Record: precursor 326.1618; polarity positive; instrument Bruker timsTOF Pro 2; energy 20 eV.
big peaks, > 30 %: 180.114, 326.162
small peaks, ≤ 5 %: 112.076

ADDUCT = [M+H]+
FORMULA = C17H19N5O2
GROUPS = tertiary amine; benzene ring; morpholine; pyrazole
SMILES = c1ccc(-c2nnc(CN3CCOC(Cn4cccn4)C3)o2)cc1
